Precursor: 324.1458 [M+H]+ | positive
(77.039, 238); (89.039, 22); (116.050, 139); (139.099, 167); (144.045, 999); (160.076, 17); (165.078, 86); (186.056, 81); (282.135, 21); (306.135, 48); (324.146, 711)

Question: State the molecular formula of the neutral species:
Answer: C17H17N5O2
Question: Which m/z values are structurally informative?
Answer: 77.039 = phenyl
Question: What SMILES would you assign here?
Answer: c1(C)onc(-c2ccccc2)c1C(=O)Nc1nnc(C2CC2)n1C
Question: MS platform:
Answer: Bruker timsTOF Pro 2
Question: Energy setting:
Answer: 20/40/60 eV combined
Question: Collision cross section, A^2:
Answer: 175.3
